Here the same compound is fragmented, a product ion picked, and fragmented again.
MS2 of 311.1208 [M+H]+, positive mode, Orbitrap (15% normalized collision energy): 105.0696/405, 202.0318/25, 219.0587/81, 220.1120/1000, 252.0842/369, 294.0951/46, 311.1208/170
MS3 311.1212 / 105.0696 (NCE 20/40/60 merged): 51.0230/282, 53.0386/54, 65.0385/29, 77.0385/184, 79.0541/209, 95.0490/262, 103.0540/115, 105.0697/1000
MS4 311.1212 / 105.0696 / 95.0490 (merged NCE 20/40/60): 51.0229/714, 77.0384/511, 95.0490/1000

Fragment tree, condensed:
C18H19N2OS+, minus C10H10N2OS gives C8H9+
1. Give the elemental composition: C18H18N2OS
2. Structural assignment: c1(SCC(N)=O)cn(Cc2ccccc2C)c2ccccc12
